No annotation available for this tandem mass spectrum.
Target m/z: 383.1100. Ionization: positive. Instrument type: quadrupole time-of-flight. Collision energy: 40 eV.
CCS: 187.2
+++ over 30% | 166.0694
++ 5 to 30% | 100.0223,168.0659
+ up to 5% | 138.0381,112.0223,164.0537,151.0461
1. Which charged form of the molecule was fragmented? [M+H]+
2. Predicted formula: C17H22N2O4S2
3. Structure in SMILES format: COc1ccc(S(=O)(=O)NC2(c3nc(C)cs3)CCCC2)cc1OC
